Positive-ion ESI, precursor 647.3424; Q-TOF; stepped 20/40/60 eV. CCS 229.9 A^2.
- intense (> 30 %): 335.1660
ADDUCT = [2M+Na]+
FORMULA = C15H22F2N4O
